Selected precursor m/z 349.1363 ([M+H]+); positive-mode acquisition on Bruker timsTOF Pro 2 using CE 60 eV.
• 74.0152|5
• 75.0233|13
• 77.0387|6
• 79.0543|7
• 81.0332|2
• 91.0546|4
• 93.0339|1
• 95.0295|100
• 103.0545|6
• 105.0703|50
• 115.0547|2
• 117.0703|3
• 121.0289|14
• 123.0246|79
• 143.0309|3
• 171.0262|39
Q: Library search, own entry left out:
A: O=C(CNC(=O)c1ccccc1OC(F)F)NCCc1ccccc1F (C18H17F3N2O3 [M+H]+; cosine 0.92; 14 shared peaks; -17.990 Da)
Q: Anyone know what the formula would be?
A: C18H18F2N2O3
Q: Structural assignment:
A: O=C(CNC(=O)c1ccccc1OC(F)F)NCCc1ccccc1
